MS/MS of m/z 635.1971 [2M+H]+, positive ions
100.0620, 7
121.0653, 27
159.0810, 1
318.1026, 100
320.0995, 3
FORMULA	C14H15N5O2S
FRAGMENTS	121.0653 C8H9O+
SMILES	COc1cccc(CSCc2cc(=O)n3nc(N)[nH]c3n2)c1
INSTRUMENT	Bruker timsTOF Pro 2
COLLISION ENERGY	40 eV
CCS	236.4
